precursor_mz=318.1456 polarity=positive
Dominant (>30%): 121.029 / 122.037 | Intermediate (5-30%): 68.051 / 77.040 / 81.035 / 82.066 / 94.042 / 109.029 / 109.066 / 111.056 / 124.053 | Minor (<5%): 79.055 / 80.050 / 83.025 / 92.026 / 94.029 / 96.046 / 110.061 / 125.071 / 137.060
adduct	[M+H]+
formula	C16H19N3O4
precursor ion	C16H20N3O4+
fragments	122.037 C5H4N3O+, 121.029 C7H5O2+, 109.029 C6H5O2+, 94.042 C4H4N3+, 77.040 C6H5+
diagnostic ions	77.040 = phenyl
smiles	COc1ccccc1OCC(=O)N1CCC(c2nc(C)no2)C1
instrument	Bruker timsTOF Pro 2
collision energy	60 eV
ccs	174.0
